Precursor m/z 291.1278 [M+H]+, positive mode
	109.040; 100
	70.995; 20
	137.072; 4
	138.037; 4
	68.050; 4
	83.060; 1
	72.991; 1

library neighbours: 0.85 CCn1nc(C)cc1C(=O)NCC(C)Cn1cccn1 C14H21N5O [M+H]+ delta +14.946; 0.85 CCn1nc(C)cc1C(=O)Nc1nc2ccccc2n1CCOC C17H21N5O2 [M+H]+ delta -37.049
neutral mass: 290.1201
candidate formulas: C14H18N4OS (+1.3 ppm), C11H19FN4O2S (-2.6 ppm), C13H20ClFN2O2 (+2.7 ppm); 29 CHNOPSFCl formulas within 10 ppm
formula: C14H18N4OS
fragments: 138.037 C7H8NS+, 137.072 C7H9N2O+, 109.040 C5H5N2O+
smiles: CCn1nc(C)cc1C(=O)NCc1csc(C2CC2)n1
instrument: Bruker timsTOF Pro 2
collision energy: 60 eV
ccs: 170.7
